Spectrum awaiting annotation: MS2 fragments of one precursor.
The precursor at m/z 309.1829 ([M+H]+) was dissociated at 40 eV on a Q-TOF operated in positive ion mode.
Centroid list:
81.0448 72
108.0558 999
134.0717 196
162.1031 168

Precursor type [M+H]+; M(neutral) = 309.1829 - 1.0073 = 308.1756 Da.
Candidates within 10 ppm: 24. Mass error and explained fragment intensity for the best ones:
C17H20N6 +2.2 ppm, 100%
C16H25ClN4 -3.7 ppm, 100%
C16H24N2O4 +6.5 ppm, 100%
Result: C17H20N6 (+2.2 ppm, RDBE 11). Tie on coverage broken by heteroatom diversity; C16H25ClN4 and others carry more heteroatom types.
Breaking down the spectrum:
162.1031 C9H12N3+, loss of C8H9N3
134.0717 C7H8N3+, loss of C10H13N3
108.0558 C5H6N3+, loss of C12H15N3
81.0448 C4H5N2+, loss of C13H16N4
Product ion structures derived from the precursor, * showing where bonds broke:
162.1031 *C1CCN(c2cccnn2)CC1
81.0448 *c1cccnn1
Structure: c1(NC2CCN(c3cccnn3)CC2)nc(C)cc(C)c1C#N (C17H20N6).
